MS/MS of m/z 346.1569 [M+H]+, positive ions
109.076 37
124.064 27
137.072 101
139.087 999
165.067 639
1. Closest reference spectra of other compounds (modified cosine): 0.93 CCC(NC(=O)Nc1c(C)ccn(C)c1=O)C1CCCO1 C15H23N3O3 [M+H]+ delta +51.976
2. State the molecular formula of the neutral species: C18H20FN3O3
3. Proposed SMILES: Cc1ccn(C)c(=O)c1NC(=O)NCc1cccc(OC2CC2)c1F
4. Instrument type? Bruker timsTOF Pro 2
5. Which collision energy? 40 eV
6. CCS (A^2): 182.2
